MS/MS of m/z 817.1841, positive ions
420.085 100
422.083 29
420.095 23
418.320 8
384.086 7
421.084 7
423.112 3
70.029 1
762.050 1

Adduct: [2M+Na]+
Formula: C18H21Cl2N3O3
Smiles: c1cc(N2CCCC(NC(=O)C3CCCCC(=O)N3)C2=O)c(Cl)cc1Cl
Instrument: Bruker timsTOF Pro 2
Collision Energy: 60 eV
Ccs: 270.1
